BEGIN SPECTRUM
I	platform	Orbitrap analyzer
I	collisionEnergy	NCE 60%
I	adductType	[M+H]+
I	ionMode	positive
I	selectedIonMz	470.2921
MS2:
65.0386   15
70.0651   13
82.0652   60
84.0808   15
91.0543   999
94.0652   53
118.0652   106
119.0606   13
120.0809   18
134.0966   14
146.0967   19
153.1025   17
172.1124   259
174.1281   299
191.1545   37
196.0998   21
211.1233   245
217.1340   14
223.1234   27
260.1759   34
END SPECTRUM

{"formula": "C29H35N5O", "name": "N-(1-BENZYLPIPERIDIN-4-YL)-2-{4-[1-(4-METHYLPHENYL)-1H-PYRAZOL-4-YL]-1,2,3,6-TETRAHYDROPYRIDIN-1-YL}ACETAMIDE", "smiles": "Cc1ccc(-n2cc(C3=CCN(CC(=O)NC4CCN(Cc5ccccc5)CC4)CC3)cn2)cc1"}
